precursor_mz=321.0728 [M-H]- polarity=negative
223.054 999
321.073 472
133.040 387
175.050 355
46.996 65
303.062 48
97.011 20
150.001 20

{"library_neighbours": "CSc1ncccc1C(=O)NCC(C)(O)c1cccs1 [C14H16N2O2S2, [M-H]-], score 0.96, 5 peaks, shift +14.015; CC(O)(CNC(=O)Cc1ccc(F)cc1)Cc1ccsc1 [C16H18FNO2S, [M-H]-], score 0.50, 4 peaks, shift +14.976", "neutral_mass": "322.0810", "formula": "C15H18N2O2S2", "precursor_ion": "C15H17N2O2S2-", "rdbe": "8", "smiles": "CSc1ncccc1C(=O)NCC(C)(O)Cc1ccsc1", "instrument": "Orbitrap ID-X", "collision_energy": "NCE 20%"}
